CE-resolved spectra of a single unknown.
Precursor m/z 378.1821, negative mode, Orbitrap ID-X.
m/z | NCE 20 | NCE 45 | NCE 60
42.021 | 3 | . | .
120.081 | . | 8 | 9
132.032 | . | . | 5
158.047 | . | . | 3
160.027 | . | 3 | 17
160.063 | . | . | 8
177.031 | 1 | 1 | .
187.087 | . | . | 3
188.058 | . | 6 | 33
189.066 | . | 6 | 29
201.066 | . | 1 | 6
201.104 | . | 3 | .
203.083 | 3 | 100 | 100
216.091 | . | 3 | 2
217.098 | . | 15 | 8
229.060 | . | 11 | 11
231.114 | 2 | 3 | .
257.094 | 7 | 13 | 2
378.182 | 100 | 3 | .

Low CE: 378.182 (C22H24N3O3-) most intense. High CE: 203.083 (C11H11N2O2-) most intense.
Identify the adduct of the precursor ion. [M-H]-. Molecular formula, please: C22H25N3O3. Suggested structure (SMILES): CCc1ccc(NC(=O)Cn2c(C(C)C)nc3cc4c(cc32)OCCO4)cc1. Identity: N-(4-ethylphenyl)-2-(2-isopropyl-6,7-dihydro-1H-[1,4]dioxino[2,3-f]benzimidazol-1-yl)acetamide.
